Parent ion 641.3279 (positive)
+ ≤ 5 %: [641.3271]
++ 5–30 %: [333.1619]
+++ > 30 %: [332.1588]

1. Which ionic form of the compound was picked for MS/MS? [2M+Na]+
2. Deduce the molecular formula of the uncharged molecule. C15H23N3O4
3. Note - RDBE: 6
4. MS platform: Bruker timsTOF Pro 2
5. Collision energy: stepped 20/40/60 eV
6. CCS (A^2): 245.7
